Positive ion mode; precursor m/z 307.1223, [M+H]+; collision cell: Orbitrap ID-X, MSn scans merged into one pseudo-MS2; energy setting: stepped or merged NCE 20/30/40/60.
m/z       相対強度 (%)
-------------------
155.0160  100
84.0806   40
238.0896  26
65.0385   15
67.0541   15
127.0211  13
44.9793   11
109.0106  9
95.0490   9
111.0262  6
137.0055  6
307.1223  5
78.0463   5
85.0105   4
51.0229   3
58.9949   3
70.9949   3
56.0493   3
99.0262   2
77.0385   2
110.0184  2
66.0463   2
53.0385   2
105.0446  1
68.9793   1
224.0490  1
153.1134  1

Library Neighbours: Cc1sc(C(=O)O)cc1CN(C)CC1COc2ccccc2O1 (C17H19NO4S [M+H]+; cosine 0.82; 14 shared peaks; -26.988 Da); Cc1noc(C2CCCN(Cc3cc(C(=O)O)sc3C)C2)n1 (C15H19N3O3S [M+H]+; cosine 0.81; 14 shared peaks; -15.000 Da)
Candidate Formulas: C14H18N4O2S (-0.1 ppm), C8H17F3N4O5 (-0.3 ppm), C15H24Cl2O2 (-1.0 ppm); 22 CHNOPSFCl formulas within 5 ppm
Formula: C14H18N4O2S
Fragments: 238.0896 C12H16NO2S+, 155.0160 C7H7O2S+, 84.0806 C5H10N+
Diagnostic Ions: 84.0806 = tetrahydropyridinium (piperidine type)
Smiles: Cc1sc(C(=O)O)cc1CN1CCCC(n2cncn2)C1
